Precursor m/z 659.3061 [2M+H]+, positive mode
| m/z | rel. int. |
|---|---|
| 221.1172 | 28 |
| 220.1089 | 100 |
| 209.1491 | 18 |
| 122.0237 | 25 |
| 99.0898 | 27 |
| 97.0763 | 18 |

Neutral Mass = 329.1488
Formula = C16H19N5O3
Fragments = 220.1089 C11H14N3O2+, 122.0237 C6H4NO2+, 99.0898 C5H11N2+, 97.0763 C5H9N2+
Smiles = c1cc(C(=O)N2CCN(C)C(c3nc(C4CC4)no3)C2)cnc1O
Name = 5-[3-(3-cyclopropyl-1,2,4-oxadiazol-5-yl)-4-methylpiperazine-1-carbonyl]pyridin-2-ol
Instrument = Bruker timsTOF Pro 2
Collision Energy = 60 eV
Ccs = 249.5
